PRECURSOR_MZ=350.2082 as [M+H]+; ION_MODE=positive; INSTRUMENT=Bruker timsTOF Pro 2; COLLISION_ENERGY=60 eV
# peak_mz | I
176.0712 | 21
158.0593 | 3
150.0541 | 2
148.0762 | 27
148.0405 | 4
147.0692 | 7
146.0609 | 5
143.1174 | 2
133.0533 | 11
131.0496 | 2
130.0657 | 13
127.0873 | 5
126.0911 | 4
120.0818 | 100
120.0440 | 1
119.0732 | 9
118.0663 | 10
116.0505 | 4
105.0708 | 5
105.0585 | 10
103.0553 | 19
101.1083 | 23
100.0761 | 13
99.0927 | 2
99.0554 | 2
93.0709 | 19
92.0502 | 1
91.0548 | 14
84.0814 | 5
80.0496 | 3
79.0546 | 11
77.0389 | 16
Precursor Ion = C18H28N3O4+
Formula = C18H27N3O4
Rdbe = 7
Smiles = c1(CCC)c(C(=O)N2CCCN(C(C)=O)CC2)[nH]c(C)c1C(=O)OC
